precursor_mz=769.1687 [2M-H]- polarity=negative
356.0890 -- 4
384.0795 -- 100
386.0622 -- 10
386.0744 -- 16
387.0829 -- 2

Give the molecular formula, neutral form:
C16H20ClN3O4S
MS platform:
Bruker timsTOF Pro 2
Which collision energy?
20 eV
Collision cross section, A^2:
265.0
